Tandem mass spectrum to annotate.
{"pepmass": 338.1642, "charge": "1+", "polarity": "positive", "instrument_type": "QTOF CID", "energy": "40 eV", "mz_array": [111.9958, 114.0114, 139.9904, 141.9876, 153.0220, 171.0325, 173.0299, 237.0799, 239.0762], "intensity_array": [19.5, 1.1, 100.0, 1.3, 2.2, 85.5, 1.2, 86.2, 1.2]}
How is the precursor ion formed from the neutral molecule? [M+H]+. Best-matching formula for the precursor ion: C17H25ClN3O2+. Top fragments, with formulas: 237.0799 C12H14ClN2O+; 171.0325 C7H8ClN2O+; 139.9904 C6H3ClNO+; 111.9958 C5H3ClN+. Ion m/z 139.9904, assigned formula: C6H3ClNO+. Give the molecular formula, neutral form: C17H24ClN3O2. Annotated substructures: amide; methoxy; tertiary amine; pyridine; pyrrolidine; aryl chloride. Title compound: 5-chloro-N-[(1R,2S)-2-(3-methoxypyrrolidin-1-yl)cyclopentyl]-N-methylpyridine-3-carboxamide. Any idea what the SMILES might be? COC1CCN(C2CCCC2N(C)C(=O)c2cncc(Cl)c2)C1.
